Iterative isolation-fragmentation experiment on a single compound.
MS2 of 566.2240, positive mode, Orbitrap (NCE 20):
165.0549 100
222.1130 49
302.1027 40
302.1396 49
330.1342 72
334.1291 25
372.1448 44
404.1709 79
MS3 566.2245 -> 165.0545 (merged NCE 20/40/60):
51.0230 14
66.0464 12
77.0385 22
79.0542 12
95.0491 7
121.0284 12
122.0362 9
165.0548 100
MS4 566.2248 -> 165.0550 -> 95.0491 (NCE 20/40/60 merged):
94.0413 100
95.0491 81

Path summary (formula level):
C27H36NO12+ -(C18H27NO9)-> C9H9O3+ -(C3H2O2)-> C6H7O+
Adduct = [M+H]+
Formula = C27H35NO12
Class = Lipids and lipid-like molecules > Prenol lipids > Terpene glycosides
Np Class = Alkaloids > Tyrosine alkaloids
Name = Ipecoside
Smiles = C1=C(C(=O)OC)C(CC2c3cc(O)c(O)cc3CCN2C(C)=O)C(C=C)C(OC2OC(CO)C(O)C(O)C2O)O1
